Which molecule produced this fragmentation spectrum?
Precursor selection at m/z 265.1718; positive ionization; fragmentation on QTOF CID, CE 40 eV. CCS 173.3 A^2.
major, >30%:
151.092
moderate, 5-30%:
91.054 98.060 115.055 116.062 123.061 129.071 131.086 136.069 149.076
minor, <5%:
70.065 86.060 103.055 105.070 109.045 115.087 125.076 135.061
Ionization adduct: [M+H]+. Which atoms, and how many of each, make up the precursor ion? C15H22FN2O+. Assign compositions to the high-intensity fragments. 151.092 C10H12F+; 149.076 C10H10F+; 131.086 C10H11+; 123.061 C8H8F+; 116.062 C9H8+; 115.055 C9H7+; 98.060 C5H8NO+; 91.054 C7H7+. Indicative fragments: 109.045 = fluorobenzyl, 91.054 = benzyl/tropylium, 70.065 = pyrrolinium (proline/pyrrolidine immonium). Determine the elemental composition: C15H21FN2O. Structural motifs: amide, secondary amine, benzene ring, pyrrolidine, aryl fluoride. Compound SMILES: Cc1cc(C(C)NC(=O)C2CCNC2)cc(C)c1F.
